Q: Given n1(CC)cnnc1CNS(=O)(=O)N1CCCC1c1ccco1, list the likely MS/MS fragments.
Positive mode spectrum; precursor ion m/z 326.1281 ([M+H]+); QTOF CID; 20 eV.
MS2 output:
138.0920	999	C8H12NO+
189.0447	724
127.0985	530	C5H11N4+
326.1286	133	C13H20N5O3S+
121.0655	118	C8H9O+
136.0762	50	C8H10NO+
191.0408	44
95.0497	30	C6H7O+
